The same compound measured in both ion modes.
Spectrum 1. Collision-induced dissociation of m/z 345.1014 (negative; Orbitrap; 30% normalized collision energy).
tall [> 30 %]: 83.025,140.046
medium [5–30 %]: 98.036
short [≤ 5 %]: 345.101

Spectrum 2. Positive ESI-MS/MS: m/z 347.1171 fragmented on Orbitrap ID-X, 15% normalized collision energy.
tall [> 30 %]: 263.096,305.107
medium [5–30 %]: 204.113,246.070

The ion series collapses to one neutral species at 346.1087 from 345.1014 as [M-H]-, 346.1098 from 347.1171 as [M+H]+.
Q: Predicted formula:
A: C16H18N4O3S
Q: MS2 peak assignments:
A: from the [M-H]- precursor, 140.046 C5H6N3O2-, 98.036 C3H4N3O-, 83.025 C3H3N2O-
Q: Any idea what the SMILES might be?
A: N1(C)C(=O)C2(SC(NC(C)=O)=NN2C(C)=O)c2cc(C)cc(C)c21
